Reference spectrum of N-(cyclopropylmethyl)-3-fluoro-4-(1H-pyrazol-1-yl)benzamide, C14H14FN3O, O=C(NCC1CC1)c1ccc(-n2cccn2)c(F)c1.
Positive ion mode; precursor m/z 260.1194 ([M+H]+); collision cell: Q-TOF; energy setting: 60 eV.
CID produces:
m/z, Int. %, assignment
89.0388, 26, 
94.0215, 41, C6H3F+
95.0295, 27, C6H4F+
107.0296, 81, C7H4F+
108.0320, 58, 
109.0454, 36, C7H6F+
114.0341, 55, 
115.0424, 64, 
116.0498, 41, 
133.0454, 25, 
134.0409, 100, C8H5FN+
135.0482, 60, C8H6FN+
141.0450, 32, C9H5N2+
142.0529, 41, C9H6N2+
161.0513, 56, C9H6FN2+
162.0595, 95, C9H7FN2+
